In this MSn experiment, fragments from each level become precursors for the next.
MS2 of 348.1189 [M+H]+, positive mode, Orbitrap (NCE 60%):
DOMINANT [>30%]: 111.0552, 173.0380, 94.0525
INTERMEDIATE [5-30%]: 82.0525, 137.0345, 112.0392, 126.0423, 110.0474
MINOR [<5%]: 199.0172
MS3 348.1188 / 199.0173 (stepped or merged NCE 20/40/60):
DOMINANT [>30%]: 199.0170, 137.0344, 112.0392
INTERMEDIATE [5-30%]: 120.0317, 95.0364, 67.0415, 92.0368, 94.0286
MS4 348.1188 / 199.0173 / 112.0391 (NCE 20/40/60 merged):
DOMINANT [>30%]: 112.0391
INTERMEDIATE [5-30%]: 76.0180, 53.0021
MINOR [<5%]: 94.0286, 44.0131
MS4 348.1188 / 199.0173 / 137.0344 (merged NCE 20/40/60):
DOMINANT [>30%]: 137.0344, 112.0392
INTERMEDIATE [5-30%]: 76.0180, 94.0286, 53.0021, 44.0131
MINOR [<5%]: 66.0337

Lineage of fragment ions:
C14H20F2N3O3S+, minus C7H13F2N gives C7H7N2O3S+, minus CH2OS gives C6H5N2O2+
Question: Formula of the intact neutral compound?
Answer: C14H19F2N3O3S
Question: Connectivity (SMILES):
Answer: CS(=O)(=O)c1ccnc(NC(=O)NCCC2CCC(F)(F)C2)c1
